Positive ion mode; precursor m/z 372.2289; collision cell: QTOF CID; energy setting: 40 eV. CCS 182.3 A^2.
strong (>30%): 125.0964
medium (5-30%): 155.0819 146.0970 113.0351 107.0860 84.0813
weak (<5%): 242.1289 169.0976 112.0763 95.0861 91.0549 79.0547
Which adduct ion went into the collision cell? [M+H]+. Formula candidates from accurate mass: C14H29N9OS (+0.1 ppm), C21H29N3O3 (+2.0 ppm), C12H34N7O2PS (-4.3 ppm), C16H35F2N3S2 (-6.5 ppm); 42 CHNOPSFCl formulas within 10 ppm. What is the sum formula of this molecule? C21H29N3O3. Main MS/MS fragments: 155.0819 C7H11N2O2+; 146.0970 C10H12N+; 125.0964 C8H13O+; 113.0351 C4H5N2O2+; 112.0763 C6H10NO+; 107.0860 C8H11+; 95.0861 C7H11+; 84.0813 C5H10N+. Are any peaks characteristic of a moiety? 84.0813 = tetrahydropyridinium (piperidine type). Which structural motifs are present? lactam, urea, benzene ring. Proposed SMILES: c1(N2CCCC(N(C)C(=O)NCC3CCOC3C(=C)C)C2=O)ccccc1.
